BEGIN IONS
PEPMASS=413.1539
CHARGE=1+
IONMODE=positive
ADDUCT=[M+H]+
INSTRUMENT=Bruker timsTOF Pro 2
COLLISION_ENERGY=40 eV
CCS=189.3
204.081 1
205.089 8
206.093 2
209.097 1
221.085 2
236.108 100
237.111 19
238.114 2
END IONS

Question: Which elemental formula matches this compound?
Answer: C22H24N2O4S
Question: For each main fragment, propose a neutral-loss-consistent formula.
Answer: 236.108 C16H14NO+
Question: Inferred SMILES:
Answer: COc1ccc(-c2[nH]c3ccccc3c2CCC(=O)NC2CCS(=O)(=O)C2)cc1
